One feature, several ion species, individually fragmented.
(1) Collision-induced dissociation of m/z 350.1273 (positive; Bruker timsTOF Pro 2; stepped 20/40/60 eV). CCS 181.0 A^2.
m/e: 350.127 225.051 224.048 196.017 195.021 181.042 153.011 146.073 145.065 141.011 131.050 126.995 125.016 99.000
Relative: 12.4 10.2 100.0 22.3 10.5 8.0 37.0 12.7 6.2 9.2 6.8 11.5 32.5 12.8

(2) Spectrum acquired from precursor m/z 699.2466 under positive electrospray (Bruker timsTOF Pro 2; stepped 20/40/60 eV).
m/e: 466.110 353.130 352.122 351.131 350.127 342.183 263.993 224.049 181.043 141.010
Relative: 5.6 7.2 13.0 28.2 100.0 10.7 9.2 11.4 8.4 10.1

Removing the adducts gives 349.1200 from 350.1273 as [M+H]+, 349.1197 from 699.2466 as [2M+H]+.
1. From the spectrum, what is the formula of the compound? C17H20ClN3O3
2. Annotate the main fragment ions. from the [2M+H]+ precursor, 350.127 C17H21ClN3O3+; 181.043 C10H10ClO+; 141.010 C7H6ClO+
3. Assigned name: 3-(2-chlorophenoxy)-N-(5-ethyl-3-methyl-1,2-oxazol-4-yl)pyrrolidine-1-carboxamide
4. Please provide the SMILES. CCc1onc(C)c1NC(=O)N1CCC(Oc2ccccc2Cl)C1
